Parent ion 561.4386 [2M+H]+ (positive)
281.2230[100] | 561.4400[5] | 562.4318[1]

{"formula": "C16H28N2O2", "rdbe": "4", "instrument": "Bruker timsTOF Pro 2", "collision_energy": "20 eV", "ccs": "247.0"}
